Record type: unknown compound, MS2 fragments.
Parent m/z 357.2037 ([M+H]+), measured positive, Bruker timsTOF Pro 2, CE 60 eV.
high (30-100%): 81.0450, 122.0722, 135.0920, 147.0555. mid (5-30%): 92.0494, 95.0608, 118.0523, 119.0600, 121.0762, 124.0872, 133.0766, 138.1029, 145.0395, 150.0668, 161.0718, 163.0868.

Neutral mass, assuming [M+H]+: 357.2037 - 1.0073 = 356.1964 Da.
We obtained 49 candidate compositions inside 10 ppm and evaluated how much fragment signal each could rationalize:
C18H24N6O2 +1.0 ppm, 100%
C15H25FN6O3 -2.2 ppm, 97%
C13H25ClN10 +3.4 ppm, 97%
C16H29N4O3P -3.7 ppm, 97%
best_formula=C18H24N6O2 ppm_error=+1.0 rdbe=10
Product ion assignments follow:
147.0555 C8H7N2O+, loss of C10H18N4O
135.0920 C8H11N2+, loss of C10H14N4O2
124.0872 C6H10N3+, loss of C12H15N3O2
122.0722 C6H8N3+, loss of C12H17N3O2
81.0450 C4H5N2+, loss of C14H20N4O2
The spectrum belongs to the C18H24N6O2 compound CCN1C(=O)CCC(C(=O)N2CCn3cncc3C2)C1c1ccnn1C.
